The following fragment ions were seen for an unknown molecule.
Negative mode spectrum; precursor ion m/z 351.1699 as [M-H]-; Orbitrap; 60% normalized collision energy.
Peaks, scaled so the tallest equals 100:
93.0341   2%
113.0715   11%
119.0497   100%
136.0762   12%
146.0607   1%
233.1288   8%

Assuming [M-H]-, subtracting the adduct gives 351.1699 + 1.0073 = 352.1772 Da for the neutral.
The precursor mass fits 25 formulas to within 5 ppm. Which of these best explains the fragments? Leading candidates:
C14H21FN8O2 +0.1 ppm, 100%
C15H25N6O2P -1.4 ppm, 100%
C16H25ClN6O -1.9 ppm, 100%
C21H24N2O3 -4.3 ppm, 100%
C12H26FN6O3P -4.6 ppm, 100%
Parsimony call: C21H24N2O3 (-4.3 ppm, RDBE 11) beats C14H21FN8O2, which covers the fragments equally but needs more heteroatom kinds.
Diagnostic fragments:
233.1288 C13H17N2O2-, loss of C8H6O
136.0762 C8H10NO-, loss of C13H13NO2
119.0497 C8H7O-, loss of C13H16N2O2
113.0715 C5H9N2O-, loss of C16H14O2
Explained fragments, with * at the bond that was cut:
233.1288 *N1CCCC1C(=O)NC(C)c1cccc(O)c1
136.0762 *NC(C)c1cccc(O)c1
119.0497 *C(=O)Cc1ccccc1
113.0715 *NC(=O)C1CCCN1*
The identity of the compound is CC(NC(=O)C1CCCN1C(=O)Cc1ccccc1)c1cccc(O)c1, formula C21H24N2O3.
